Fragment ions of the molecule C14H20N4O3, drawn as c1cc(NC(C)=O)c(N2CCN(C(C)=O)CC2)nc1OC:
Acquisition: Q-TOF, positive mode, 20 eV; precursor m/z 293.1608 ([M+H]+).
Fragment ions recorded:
<pre>
> 251.151[1.000] <C12H19N4O2+>
> 293.161[0.841] <C14H21N4O3+>
> 233.141[0.208] <C12H17N4O+>
> 208.109[0.138] <C10H14N3O2+>
> 190.099[0.133] <C10H12N3O+>
> 209.141[0.098] <C10H17N4O+>
> 250.119[0.054] <C12H16N3O3+>
> 275.151[0.046] <C14H19N4O2+>
> 112.076[0.045] <C6H10NO+>
> 164.083[0.034] <C8H10N3O+>
> 166.098[0.029] <C8H12N3O+>
> 177.090[0.029]
> 176.082[0.025] <C9H10N3O+>
> 86.061[0.025] <C4H8NO+>
</pre>
